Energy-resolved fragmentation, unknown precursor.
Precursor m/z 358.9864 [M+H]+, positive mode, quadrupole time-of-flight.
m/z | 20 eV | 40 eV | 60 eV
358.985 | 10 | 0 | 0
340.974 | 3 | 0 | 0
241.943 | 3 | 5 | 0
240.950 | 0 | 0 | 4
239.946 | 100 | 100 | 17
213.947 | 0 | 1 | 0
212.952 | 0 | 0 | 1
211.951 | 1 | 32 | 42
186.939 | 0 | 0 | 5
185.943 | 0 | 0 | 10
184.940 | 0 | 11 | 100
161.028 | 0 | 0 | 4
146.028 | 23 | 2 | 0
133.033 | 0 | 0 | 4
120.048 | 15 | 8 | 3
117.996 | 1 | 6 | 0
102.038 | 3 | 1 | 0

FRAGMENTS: 239.946 C9H4BrFNO+, 211.951 C8H4BrFN+, 146.028 C5H8NO2S+, 120.048 C4H10NOS+
FORMULA: C13H12BrFN2O2S
SMILES: c1c(Br)cc2[nH]c(C(=O)N3CCS(=O)CC3)cc2c1F
